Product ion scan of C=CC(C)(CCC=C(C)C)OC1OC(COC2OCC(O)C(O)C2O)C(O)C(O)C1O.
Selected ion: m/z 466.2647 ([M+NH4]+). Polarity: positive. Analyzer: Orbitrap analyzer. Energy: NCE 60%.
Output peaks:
57.0333 73 C3H5O+
57.0697 25 C4H9+
67.0540 40 C5H7+
69.0332 84 C4H5O+
69.0696 46 C5H9+
73.0281 105 C3H5O2+
79.0539 78 C6H7+
81.0696 999 C6H9+
85.0281 120 C4H5O2+
95.0853 195 C7H11+
97.0282 89 C5H5O2+
137.1324 20 C10H17+
